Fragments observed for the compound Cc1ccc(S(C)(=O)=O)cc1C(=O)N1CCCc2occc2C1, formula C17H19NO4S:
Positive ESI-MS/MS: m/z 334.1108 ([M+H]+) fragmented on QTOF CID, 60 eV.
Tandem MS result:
strong (>30%): 77.0392 [C6H5+] 91.0549 [C7H7+] 107.0499 [C7H7O+]
medium (5-30%): 79.0547 [C6H7+] 89.0392 [C7H5+] 90.0470 [C7H6+] 93.0703 [C7H9+] 103.0545 [C8H7+] 121.0653 [C8H9O+] 169.0324 [C8H9O2S+] 197.0277 [C9H9O3S+]
weak (<5%): 121.0290 [C7H5O2+]
CCS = 176.6
